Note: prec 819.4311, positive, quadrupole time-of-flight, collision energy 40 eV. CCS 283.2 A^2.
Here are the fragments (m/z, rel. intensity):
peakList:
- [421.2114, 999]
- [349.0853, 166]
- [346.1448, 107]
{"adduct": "[2M+Na]+", "formula": "C23H30N2O4", "smiles": "c1c(C(CC)(CC)C(=O)N2CCC(Oc3cccnc3)C2)ccc(OC)c1OC"}
